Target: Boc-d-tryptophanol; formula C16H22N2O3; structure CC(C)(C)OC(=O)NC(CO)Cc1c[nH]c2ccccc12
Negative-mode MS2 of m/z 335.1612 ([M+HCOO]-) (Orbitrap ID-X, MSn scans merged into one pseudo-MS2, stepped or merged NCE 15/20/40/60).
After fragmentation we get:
W (below 5%): 189.104 [C11H13N2O-], 289.109
M (5-30%): 44.998 [CHO2-], 142.066 [C10H8N-]
S (above 30% of base peak): 41.998 [CNO-], 215.082 [C12H11N2O2-], 289.155 [C16H21N2O3-]
